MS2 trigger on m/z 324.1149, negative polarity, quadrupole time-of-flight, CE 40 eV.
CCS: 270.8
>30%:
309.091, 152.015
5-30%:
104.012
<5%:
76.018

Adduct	[M-H]-
Neutral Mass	325.1227
Formula	C18H16FN3O2
Neutral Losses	CH3 (a methyl radical) to 309.091
Groups	amide, methoxy, benzene ring, aryl fluoride
Smiles	COc1ccc(NC(=O)c2ccc3nc(C)c(C)nc3c2)cc1F
Name	N-(3-fluoro-4-methoxyphenyl)-2,3-dimethylquinoxaline-6-carboxamide
